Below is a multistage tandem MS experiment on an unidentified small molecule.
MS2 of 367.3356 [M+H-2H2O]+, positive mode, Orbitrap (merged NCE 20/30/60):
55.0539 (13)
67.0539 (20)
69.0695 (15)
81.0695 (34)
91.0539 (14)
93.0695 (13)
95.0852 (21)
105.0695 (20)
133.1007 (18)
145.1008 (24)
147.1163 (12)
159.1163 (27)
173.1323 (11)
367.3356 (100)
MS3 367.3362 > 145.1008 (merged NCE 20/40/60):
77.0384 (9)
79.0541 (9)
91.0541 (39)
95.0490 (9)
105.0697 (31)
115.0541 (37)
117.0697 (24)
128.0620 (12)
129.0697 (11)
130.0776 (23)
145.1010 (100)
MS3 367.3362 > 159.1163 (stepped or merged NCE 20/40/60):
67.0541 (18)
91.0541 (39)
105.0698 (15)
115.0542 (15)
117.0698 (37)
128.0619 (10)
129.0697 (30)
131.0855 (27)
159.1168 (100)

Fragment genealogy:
C27H43+ -(C16H30)-> C11H13+
C27H43+ -(C15H28)-> C12H15+
{"formula": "C27H46O2", "smiles": "CC(C)CCCC(C)C1CCC2C3C(O)C=C4CC(O)CCC4(C)C3CCC12C", "name": "7alpha-Hydroxycholesterol"}
